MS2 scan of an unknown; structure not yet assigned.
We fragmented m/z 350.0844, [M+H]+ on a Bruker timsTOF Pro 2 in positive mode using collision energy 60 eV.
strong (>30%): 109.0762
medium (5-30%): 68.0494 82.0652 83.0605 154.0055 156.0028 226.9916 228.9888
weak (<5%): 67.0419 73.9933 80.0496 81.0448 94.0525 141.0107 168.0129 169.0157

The [M+H]+ assignment implies a neutral mass of 350.0844 - 1.0073 = 349.0771 Da.
Accurate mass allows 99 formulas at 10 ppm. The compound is C15H16ClN5OS (+2.0 ppm, 10 rings plus double bonds).
So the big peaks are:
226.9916 C8H6ClN3OS+, loss of C7H11N2
141.0107 C7H6ClO+, loss of C8H11N5S
109.0762 C6H9N2+, loss of C9H8ClN3OS
94.0525 C5H6N2+, loss of C10H11ClN3OS
83.0605 C4H7N2+, loss of C11H10ClN3OS
81.0448 C4H5N2+, loss of C11H12ClN3OS
80.0496 C5H6N+, loss of C10H11ClN4OS
This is 3-(5-chloro-2-methoxyphenyl)-5-{[2-(1-methyl-1H-pyrazol-5-yl)ethyl]sulfanyl}-4H-1,2,4-triazole (C15H16ClN5OS): COc1ccc(Cl)cc1-c1nnc(SCCc2ccnn2C)[nH]1
